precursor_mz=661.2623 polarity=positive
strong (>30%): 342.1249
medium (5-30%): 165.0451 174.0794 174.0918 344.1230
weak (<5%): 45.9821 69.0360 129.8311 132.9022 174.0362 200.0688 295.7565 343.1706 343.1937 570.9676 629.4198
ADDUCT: [2M+Na]+
FORMULA: C16H21N3O2S
RDBE: 8
SMILES: Cc1nc(C(C)NC(=O)NCCOc2ccccc2C)cs1
INSTRUMENT: Bruker timsTOF Pro 2
COLLISION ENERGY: 60 eV
CCS: 246.2
